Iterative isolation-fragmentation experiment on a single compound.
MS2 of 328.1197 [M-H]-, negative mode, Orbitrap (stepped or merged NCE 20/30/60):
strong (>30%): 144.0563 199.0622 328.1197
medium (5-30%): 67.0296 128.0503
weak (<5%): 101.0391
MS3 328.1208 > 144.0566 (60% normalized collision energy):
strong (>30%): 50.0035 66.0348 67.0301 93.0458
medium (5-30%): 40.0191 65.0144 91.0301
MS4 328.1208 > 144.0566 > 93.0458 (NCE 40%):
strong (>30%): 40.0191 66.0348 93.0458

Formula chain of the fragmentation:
C19H14N5O- -(C11H8N2O)-> C8H6N3- -(C3HN)-> C5H5N2-
{"formula": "C19H15N5O", "smiles": "O=C(NCc1ccnc(-n2ccnc2)c1)c1cncc2ccccc12"}
